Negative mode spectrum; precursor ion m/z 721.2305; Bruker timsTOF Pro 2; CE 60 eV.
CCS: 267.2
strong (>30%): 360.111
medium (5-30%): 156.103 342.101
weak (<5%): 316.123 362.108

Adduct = [2M-H]-
Neutral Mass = 361.1193
Formula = C18H20ClN3O3
Name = 3-{1-[3-(3-chlorophenyl)-1H-pyrazole-4-carbonyl]piperidin-3-yl}propanoic acid
Smiles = O=C(c1c[nH]nc1-c1cccc(Cl)c1)N1CCCC(CCC(=O)O)C1
